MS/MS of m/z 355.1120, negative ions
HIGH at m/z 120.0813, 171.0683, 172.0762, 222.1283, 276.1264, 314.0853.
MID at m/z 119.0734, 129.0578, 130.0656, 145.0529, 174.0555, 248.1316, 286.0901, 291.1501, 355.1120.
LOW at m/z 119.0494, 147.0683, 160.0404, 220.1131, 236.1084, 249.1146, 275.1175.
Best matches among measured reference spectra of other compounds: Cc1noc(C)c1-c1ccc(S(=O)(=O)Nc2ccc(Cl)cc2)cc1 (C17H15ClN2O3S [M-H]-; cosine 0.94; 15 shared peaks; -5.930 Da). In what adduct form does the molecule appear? [M-H]-. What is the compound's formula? C19H20N2O3S. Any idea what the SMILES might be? Cc1cc(C)cc(NS(=O)(=O)c2ccc(-c3c(C)noc3C)cc2)c1. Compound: 4-(3,5-DIMETHYL-1,2-OXAZOL-4-YL)-N-(3,5-DIMETHYLPHENYL)BENZENE-1-SULFONAMIDE. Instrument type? Orbitrap ID-X. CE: NCE 45%.
